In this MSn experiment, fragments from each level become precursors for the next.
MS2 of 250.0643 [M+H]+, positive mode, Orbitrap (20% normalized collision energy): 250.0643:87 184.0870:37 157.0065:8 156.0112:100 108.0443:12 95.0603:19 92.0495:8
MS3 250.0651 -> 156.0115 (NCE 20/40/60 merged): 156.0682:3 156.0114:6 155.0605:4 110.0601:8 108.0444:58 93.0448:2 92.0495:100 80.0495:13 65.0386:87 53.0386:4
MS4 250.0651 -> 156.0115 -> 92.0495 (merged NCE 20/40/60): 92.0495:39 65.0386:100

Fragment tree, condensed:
C11H12N3O2S+ -(C5H6N2)-> C6H6NO2S+ -(O2S)-> C6H6N+
{"formula": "C11H11N3O2S", "smiles": "Nc1ccc(S(=O)(=O)Nc2ccccn2)cc1", "name": "sulfapyridine"}
